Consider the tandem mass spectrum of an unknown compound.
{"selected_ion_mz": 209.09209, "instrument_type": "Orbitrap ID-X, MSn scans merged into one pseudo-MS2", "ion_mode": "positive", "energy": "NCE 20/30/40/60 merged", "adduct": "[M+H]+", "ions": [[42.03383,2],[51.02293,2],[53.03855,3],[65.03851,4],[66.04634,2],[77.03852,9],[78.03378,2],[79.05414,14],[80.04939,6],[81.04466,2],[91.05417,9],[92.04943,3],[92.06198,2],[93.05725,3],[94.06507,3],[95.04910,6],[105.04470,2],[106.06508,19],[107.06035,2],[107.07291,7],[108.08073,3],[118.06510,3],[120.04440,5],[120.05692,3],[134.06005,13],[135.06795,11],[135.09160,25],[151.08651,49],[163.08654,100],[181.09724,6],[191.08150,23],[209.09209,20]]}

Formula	C10H12N2O3
Smiles	O=C(O)Cn1ncc2c(c1=O)CCCC2
